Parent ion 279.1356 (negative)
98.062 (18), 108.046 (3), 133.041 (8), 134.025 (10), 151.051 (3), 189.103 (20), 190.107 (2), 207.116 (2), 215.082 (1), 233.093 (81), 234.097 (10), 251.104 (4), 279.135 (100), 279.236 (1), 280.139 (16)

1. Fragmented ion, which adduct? [M-H]-
2. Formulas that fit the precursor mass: C14H26ClFS (+0.4 ppm), C14H20N2O4 (+2.0 ppm), C12H17FN6O (-6.8 ppm), C14H20F4O (-7.7 ppm), C13H23F2O2P (+8.9 ppm); 18 CHNOPSFCl formulas within 10 ppm
3. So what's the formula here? C14H20N2O4
4. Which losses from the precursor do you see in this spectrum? C2H6O (ethanol) to 233.093
5. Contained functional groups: ester, amide, pyridine
6. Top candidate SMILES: CCOC(=O)CCC(C)NC(=O)c1ccc(C)[nH]c1=O
7. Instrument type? Bruker timsTOF Pro 2
8. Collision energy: 20 eV
9. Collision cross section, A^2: 170.4
